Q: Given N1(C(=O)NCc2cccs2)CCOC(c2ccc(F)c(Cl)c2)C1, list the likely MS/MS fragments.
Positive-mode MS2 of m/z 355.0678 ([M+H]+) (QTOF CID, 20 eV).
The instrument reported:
# +++ (30-100%)
216.059 [C10H12ClFNO+] 242.039 [C11H10ClFNO2+]
# ++ (5-30%)
72.045 [C3H6NO+] 97.011 [C5H5S+] 271.065 [C12H13ClFN2O2+] 355.068 [C16H17ClFN2O2S+]
Collision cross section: 182.1
